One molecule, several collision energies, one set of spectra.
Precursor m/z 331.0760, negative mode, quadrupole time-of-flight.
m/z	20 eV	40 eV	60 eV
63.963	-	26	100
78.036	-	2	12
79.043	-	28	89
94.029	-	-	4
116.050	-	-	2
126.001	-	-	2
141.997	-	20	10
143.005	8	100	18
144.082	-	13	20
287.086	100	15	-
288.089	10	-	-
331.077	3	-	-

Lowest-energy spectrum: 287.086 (C15H15N2O2S-) on top. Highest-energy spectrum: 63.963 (O2S-) on top.
How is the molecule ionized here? [M-H]-. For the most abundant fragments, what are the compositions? 287.086 C15H15N2O2S-; 144.082 C10H10N-; 143.005 C5H5NO2S-; 141.997 C5H4NO2S-; 79.043 C5H5N-; 78.036 C5H4N-; 63.963 O2S-. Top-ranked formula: C16H16N2O4S. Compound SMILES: Cn1cc(S(=O)(=O)N2CC3(CC3)c3ccccc32)cc1C(=O)O.
